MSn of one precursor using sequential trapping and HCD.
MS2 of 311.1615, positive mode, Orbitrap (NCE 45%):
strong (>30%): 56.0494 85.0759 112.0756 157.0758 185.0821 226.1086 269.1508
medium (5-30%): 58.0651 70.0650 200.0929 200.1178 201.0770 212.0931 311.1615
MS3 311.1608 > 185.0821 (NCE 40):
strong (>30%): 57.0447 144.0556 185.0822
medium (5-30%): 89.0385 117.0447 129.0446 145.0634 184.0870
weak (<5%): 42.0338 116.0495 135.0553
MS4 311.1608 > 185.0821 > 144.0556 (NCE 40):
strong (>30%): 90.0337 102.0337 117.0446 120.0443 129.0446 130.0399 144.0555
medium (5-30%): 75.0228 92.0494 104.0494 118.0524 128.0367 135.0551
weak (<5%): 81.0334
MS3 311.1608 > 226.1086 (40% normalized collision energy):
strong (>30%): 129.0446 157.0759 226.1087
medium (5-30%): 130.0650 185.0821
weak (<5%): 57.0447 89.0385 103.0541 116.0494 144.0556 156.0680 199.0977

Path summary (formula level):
C16H19N6O+ -(C6H10N2O)-> C10H9N4+ -(C2H3N)-> C8H6N3+
C16H19N6O+ -(C4H7NO)-> C12H12N5+
Adduct	[M+H]+
Formula	C16H18N6O
Smiles	CC(=O)N1CCN(c2nn3c(C)nnc3c3ccccc23)CC1
